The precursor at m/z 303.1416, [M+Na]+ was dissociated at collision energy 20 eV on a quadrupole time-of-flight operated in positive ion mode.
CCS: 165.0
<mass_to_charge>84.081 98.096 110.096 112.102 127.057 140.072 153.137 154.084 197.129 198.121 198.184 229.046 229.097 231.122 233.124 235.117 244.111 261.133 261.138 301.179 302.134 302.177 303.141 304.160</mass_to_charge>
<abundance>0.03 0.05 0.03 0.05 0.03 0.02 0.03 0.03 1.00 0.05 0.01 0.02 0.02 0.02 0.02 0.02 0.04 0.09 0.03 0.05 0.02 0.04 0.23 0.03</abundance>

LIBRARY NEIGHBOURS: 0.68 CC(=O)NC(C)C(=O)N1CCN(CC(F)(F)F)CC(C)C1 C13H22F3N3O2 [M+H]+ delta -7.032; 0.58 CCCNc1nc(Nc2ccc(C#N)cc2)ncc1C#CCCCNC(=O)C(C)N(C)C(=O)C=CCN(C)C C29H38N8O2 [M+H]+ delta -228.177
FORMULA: C13H20N4O3
SMILES: Cc1nc(CN2CCCN(C3CCOC3=O)CC2)no1
